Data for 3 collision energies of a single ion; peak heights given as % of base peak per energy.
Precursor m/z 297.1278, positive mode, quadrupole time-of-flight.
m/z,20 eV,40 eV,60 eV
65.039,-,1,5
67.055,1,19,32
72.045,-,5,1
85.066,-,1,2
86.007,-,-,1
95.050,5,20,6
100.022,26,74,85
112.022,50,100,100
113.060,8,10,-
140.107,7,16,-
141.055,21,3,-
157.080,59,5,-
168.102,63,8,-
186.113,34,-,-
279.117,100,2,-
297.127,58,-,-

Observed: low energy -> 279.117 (C14H19N2O2S+) base peak; high energy -> 112.022 (C5H6NS+) base peak.
ADDUCT: [M+H]+
FORMULA: C14H20N2O3S
NAME: rac-(1R,3S)-3-{ethyl[2-(1,3-thiazol-2-yl)ethyl]carbamoyl}cyclopentane-1-carboxylic acid
SMILES: C1(C(=O)N(CC)CCc2nccs2)CCC(C(=O)O)C1
